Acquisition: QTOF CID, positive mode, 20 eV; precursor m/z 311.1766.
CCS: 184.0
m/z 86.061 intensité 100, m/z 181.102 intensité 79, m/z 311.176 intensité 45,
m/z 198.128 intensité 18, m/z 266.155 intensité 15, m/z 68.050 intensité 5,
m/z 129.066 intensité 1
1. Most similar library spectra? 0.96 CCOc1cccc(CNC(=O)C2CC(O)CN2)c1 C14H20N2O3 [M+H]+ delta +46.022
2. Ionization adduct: [M+H]+
3. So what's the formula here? C19H22N2O2
4. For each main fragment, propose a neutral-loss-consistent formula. 198.128 C14H16N+, 181.102 C14H13+, 86.061 C4H8NO+
5. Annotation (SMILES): Cc1cccc(-c2cccc(CNC(=O)C3CC(O)CN3)c2)c1
